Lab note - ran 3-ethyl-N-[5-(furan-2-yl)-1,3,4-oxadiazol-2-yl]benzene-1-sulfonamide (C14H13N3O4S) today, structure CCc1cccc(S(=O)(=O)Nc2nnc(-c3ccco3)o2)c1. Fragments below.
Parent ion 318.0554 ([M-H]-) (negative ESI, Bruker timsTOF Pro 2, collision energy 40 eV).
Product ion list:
mass | height
----- | -----
79.0185 | 4
103.9680 | 6
105.0706 | 18
121.0663 | 4
145.0766 | 4
149.0229 | 13
169.0327 | 58
194.0156 | 8
209.0386 | 100
CCS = 174.3
